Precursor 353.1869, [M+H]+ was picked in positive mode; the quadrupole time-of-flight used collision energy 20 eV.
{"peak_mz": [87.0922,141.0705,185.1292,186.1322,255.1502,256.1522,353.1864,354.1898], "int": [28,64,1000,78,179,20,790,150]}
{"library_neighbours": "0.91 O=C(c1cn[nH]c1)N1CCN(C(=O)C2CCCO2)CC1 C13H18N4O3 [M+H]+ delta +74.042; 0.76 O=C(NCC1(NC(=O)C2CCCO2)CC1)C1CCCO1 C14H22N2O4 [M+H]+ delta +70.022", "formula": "C21H24N2O3", "fragments": "255.1502 C16H19N2O+; 185.1292 C9H17N2O2+; 141.0705 C11H9+", "smiles": "O=C(Cc1cccc2ccccc12)N1CCN(C(=O)C2CCCO2)CC1"}
